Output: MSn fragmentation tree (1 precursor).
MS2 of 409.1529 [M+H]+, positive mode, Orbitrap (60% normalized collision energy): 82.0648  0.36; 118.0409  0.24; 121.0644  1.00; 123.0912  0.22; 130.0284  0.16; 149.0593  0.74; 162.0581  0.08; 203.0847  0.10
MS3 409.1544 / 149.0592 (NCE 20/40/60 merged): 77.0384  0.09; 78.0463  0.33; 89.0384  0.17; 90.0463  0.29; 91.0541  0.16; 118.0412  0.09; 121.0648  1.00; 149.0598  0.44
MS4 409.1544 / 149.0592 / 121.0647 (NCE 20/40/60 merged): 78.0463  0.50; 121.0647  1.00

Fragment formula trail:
C18H25N4O5S+, minus C9H16N4O3S gives C9H9O2+, minus CO gives C8H9O+
FORMULA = C18H24N4O5S
SMILES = O=C(OC)c1ccc(Cn2nc(C3CCN(S(C)(=O)=O)CC3)n(C)c2=O)cc1
